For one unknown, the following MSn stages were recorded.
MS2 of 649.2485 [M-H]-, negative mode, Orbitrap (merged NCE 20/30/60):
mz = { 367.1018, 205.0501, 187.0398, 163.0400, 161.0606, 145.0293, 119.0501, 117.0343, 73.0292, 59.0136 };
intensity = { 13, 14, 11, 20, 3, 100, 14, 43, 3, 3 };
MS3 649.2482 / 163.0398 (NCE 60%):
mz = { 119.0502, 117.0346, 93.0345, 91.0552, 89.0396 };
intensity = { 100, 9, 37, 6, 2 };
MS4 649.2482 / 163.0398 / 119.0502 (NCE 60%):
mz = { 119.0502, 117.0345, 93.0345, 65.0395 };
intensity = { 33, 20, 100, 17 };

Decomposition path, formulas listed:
C32H41O14-, minus C23H34O11 gives C9H7O3-, minus CO2 gives C8H7O-
Molecular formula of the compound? C32H42O14. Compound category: Prenol lipids / Terpene glycosides. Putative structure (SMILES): CC(=O)OCC1(O)CCC2C(COC3OC(CO)C(O)C(O)C3OC(=O)C=Cc3ccc(O)cc3)=COC(OC(=O)CC(C)C)C21.
